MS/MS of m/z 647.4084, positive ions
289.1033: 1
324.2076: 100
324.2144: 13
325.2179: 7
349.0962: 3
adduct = [2M+H]+
neutral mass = 323.1998
formula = C20H25N3O
fragments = 324.2076 C20H26N3O+
instrument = Bruker timsTOF Pro 2
collision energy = 20 eV
ccs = 262.5
